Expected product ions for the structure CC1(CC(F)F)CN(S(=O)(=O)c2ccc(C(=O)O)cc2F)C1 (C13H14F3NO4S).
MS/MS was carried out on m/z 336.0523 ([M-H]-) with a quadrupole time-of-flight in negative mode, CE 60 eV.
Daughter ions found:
#Peak m/z,height,annotation
63.962,0.06,O2S-
64.969,0.08,HO2S-
74.015,0.25,C6H2-
75.023,0.16,C6H3-
91.980,0.03,CH2NO2S-
94.021,1.00,C6H3F-
94.996,0.04,
110.016,0.03,
138.985,0.05,
157.985,0.03,C6H3FO2S-
198.040,0.09,C6H10F2NO2S-
CCS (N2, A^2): 248.4
